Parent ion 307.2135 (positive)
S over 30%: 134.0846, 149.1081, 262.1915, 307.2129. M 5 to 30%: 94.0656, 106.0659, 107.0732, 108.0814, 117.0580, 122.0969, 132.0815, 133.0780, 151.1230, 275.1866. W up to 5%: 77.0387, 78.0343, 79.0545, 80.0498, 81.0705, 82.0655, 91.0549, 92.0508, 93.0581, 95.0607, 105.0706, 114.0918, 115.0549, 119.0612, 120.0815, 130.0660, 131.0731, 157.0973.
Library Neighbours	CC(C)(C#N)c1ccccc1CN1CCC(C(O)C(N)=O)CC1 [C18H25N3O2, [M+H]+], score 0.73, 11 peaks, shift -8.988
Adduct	[M+H]+
Neutral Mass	306.2056
Formula	C16H26N4O2
Neutral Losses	CH4O (methanol) to 275.1866; CH3NO (formamide (or NH3 + CO)) to 262.1915
Rdbe	6
Smiles	C(N)(=O)C1(COC)CCCN1Cc1cnc(C(C)(C)C)nc1
Instrument	Bruker timsTOF Pro 2
Collision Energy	stepped 20/40/60 eV
Ccs	181.6
